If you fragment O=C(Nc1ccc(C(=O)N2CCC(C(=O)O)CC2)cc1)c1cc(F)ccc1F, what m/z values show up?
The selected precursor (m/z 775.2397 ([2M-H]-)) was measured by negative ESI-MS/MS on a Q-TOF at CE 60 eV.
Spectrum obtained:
**tall [over 30%]** 273.088	387.116
**medium [5 to 30%]** 229.098	113.021
Ion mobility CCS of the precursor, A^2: 272.0
